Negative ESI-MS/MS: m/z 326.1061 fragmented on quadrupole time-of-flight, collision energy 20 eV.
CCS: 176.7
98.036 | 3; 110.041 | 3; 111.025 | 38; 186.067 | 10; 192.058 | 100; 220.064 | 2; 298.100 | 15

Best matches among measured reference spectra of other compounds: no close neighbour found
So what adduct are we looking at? [M-H]-
Candidate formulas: C16H14FN5O2 (+0.7 ppm), C14H19FN3O3P (-4.4 ppm), C10H16F3N5O4 (-6.3 ppm); 47 CHNOPSFCl formulas within 10 ppm
MolecularFormula: C16H14FN5O2
Which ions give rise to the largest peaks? 111.025 C6H4FO-
From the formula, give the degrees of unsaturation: 12
Key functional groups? amide; benzene ring; aryl fluoride
Suggested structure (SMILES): O=C(Cn1cnnn1)NCc1ccccc1Oc1ccccc1F
